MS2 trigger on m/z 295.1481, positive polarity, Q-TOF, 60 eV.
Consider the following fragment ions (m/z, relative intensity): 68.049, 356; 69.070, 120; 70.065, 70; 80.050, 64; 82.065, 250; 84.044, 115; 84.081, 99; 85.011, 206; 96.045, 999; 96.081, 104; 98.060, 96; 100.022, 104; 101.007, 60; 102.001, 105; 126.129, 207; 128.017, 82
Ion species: [M+H]+
neutral_monoisotopic_mass: 294.1402
Precursor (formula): C15H23N2O2S+
Q: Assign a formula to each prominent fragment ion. 96.045 C5H6NO+, 82.065 C5H8N+, 68.049 C4H6N+
Label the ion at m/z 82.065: C5H8N+
For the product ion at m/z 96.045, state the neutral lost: C10H17NOS
Write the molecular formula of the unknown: C15H22N2O2S
Number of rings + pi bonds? 6
Which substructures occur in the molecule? amide; thioether
Identity: N-cyclopropyl-N-(1-cyclopropylethyl)-2-{[(3-methyl-1,2-oxazol-5-yl)methyl]sulfanyl}acetamide
Structure, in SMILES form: Cc1cc(CSCC(=O)N(C2CC2)C(C)C2CC2)on1
